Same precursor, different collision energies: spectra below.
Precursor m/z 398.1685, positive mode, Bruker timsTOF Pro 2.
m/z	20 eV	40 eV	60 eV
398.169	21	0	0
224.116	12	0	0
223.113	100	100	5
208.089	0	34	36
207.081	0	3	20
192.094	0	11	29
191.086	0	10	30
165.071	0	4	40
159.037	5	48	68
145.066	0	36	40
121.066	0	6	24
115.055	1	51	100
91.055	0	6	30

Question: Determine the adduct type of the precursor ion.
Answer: [M+H]+
Question: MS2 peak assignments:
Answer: 159.037 C6H5F2N2O+
Question: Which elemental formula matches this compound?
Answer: C22H21F2N3O2
Question: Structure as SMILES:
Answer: COc1ccc2c(c1)CN(C(=O)c1ccn(CC(F)F)n1)C(c1ccccc1)C2
